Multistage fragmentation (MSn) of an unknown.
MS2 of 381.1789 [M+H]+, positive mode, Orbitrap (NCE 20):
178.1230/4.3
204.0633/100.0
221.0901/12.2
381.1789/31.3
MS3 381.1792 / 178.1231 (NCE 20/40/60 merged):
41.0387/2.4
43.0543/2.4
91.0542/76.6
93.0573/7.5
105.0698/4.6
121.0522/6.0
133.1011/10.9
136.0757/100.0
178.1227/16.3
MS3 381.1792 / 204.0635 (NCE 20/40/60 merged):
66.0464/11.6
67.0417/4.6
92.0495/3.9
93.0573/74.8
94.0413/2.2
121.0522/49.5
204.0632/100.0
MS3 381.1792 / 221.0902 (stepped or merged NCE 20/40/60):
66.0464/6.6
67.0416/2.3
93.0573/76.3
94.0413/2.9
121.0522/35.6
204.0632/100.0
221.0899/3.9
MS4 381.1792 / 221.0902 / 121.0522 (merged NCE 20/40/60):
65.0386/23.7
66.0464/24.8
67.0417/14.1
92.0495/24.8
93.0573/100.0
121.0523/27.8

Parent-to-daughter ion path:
C20H24F3N2O2+, minus C9H8F3NO gives C11H16NO+
C20H24F3N2O2+, minus C11H15NO gives C9H9F3NO+
C20H24F3N2O2+, minus C11H12O gives C9H12F3N2O+, minus C2H5F3N gives C7H7NO+
FORMULA: C20H23F3N2O2
SMILES: C(C(=O)NC(C)c1ccc(OCC(F)(F)F)cn1)c1ccc(C(C)C)cc1
